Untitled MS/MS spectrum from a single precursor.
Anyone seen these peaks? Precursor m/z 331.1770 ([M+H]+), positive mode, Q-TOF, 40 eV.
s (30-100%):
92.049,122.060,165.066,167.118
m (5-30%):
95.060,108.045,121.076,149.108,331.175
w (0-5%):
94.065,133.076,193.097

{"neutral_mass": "330.1692", "fragments": "167.118 C9H15N2O+, 165.066 C8H9N2O2+, 122.060 C7H8NO+", "formula": "C17H22N4O3", "rdbe": "9", "groups": "amide, methoxy, pyridine, pyrazole", "name": "(2R,3R)-N-[(4-methoxypyridin-3-yl)methyl]-2-(1-methyl-1H-pyrazol-4-yl)oxane-3-carboxamide", "smiles": "COc1ccncc1CNC(=O)C1CCCOC1c1cnn(C)c1"}
